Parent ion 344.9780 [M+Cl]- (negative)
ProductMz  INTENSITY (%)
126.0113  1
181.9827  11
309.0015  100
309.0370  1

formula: C14H12Cl2N2S
neutral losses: ClH (hydrogen chloride) to 309.0015
groups: aniline nitrogen; benzene ring; aryl chloride
name: N-(3-chlorobenzyl)-N'-(4-chlorophenyl)thiourea
smiles: S=C(NCc1cccc(Cl)c1)Nc1ccc(Cl)cc1
instrument: Orbitrap ID-X
collision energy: NCE 15
